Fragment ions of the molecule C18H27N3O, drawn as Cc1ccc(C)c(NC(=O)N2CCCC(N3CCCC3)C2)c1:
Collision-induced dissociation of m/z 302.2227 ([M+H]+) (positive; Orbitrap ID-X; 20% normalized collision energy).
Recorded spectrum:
strong (>30%): 302.223 [C18H28N3O+] 181.134 [C10H17N2O+]
medium (5-30%): 231.149 [C14H19N2O+] 155.154 [C9H19N2+] 84.081 [C5H10N+]
weak (<5%): 112.075 [C6H10NO+]
